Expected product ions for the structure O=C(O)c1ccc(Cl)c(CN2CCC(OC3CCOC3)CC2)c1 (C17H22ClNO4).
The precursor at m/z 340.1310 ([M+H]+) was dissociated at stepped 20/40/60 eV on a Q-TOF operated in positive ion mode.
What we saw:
340.1329, 100 [C17H23ClNO4+]; 169.0060, 95 [C8H6ClO2+];
141.0109, 13 [C7H6ClO+]; 77.0396, 7 [C6H5+];
82.0661, 3 [C5H8N+]; 123.0004, 3 [C7H4Cl+];
113.0160, 3 [C6H6Cl+]; 125.0161, 2 [C7H6Cl+]
